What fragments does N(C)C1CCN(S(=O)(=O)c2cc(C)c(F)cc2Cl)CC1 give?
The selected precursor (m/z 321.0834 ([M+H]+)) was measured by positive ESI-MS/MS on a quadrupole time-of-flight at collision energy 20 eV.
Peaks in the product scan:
INTENSE [>30%]: 321.084,290.042,235.995 | MODERATE [5-30%]: 206.968
